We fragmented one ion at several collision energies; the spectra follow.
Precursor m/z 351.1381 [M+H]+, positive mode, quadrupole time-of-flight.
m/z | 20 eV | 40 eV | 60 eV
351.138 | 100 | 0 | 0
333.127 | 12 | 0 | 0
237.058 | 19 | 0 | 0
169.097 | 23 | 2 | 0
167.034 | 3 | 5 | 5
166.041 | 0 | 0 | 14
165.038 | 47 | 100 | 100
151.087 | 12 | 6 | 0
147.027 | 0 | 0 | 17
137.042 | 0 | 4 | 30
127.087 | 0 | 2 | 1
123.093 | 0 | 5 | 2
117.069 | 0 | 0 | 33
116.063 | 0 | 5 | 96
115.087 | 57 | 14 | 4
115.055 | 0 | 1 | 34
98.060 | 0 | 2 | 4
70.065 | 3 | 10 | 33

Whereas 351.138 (C17H23N2O4S+) is the most intense fragment under gentle conditions, 165.038 (C9H9OS+) prevails under harsh ones.
Fragments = 333.127 C17H21N2O3S+, 237.058 C12H13O3S+, 169.097 C8H13N2O2+, 165.038 C9H9OS+, 151.087 C8H11N2O+, 147.027 C9H7S+, 137.042 C8H9S+, 116.063 C9H8+
Formula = C17H22N2O4S
Smiles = O=C(CCS(=O)(=O)c1ccc2c(c1)CCC2)NC1CCCNC1=O
